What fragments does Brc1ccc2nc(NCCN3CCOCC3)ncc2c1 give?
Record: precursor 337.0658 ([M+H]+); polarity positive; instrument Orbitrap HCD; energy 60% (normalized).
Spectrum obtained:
70.0649	9 "C4H8N+"
114.0911	28 "C6H12NO+"
144.0680	3
207.9756	11
208.9709	6 "C8H6BrN2+"
222.9865	17
224.9658	4
249.9973	100 "C10H9BrN3+"
